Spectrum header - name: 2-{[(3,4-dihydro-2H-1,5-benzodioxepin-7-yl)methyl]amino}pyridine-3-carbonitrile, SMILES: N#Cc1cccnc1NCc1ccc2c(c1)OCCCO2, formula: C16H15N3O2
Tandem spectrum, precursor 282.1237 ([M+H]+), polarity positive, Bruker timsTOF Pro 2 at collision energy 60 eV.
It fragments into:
	76.0183 : 42
	77.0388 : 989
	78.0339 : 116
	79.0543 : 228
	91.0544 : 124
	103.0291 : 210
	105.0336 : 447
	105.0451 : 116
	107.0498 : 63
	115.0540 : 72
	117.0702 : 48
	123.0445 : 552
	132.0558 : 71
	135.0443 : 999
	163.0768 : 23
